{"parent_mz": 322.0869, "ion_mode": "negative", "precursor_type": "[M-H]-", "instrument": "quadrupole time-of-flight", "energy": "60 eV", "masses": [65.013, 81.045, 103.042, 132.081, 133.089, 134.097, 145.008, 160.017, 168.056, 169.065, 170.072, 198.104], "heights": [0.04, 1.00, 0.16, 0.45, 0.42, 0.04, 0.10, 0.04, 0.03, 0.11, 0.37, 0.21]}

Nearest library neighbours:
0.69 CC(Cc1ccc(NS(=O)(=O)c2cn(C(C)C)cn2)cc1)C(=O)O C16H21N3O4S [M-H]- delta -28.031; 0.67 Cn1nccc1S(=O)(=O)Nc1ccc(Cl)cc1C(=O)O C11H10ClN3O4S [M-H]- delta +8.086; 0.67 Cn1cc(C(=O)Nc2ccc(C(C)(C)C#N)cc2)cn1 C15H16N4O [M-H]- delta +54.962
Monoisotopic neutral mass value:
323.0940
Give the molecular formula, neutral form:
C14H17N3O4S
Annotated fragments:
145.008 C4H5N2O2S-, 134.097 C9H12N-, 132.081 C9H10N-, 81.045 C4H5N2-, 65.013 C3HN2-
Please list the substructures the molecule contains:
carboxylic acid; aniline nitrogen; sulfonamide; benzene ring; pyrazole
SMILES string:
CCCc1ccc(NS(=O)(=O)c2ccn(C)n2)c(C(=O)O)c1
